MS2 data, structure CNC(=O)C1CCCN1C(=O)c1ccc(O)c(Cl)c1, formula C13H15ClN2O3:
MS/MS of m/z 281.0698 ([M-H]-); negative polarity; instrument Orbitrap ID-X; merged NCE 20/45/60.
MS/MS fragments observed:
99.0562	43	C4H7N2O-
114.0557	109
125.0718	28	C6H9N2O-
125.9878	30	C6H3ClO-
126.9953	243	C6H4ClO-
127.0873	143	C6H11N2O-
151.9906	36	C7H3ClNO-
188.0712	66	C11H10NO2-
194.0010	53	C9H5ClNO2-
222.0323	83	C11H9ClNO2-
245.0928	26	C13H13N2O3-
281.0699	999	C13H14ClN2O3-
